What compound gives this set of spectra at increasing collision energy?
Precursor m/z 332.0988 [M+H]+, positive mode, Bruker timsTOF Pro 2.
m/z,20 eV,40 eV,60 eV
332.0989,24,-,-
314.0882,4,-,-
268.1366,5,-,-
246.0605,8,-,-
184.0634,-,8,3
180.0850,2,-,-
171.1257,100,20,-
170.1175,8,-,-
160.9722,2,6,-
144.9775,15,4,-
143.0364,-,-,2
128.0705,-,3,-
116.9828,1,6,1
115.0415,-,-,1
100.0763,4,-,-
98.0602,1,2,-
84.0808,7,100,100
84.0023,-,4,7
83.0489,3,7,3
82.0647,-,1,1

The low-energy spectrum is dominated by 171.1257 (C9H17NO2+), the high-energy spectrum by 84.0808 (C5H10N+).
Proposed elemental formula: C14H21NO4S2
Canonical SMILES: Cc1ccsc1S(=O)(=O)N1CC(C)(C)OC2(CCOC2)C1
Proposed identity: 7,7-dimethyl-9-[(3-methylthiophen-2-yl)sulfonyl]-2,6-dioxa-9-azaspiro[4.5]decane
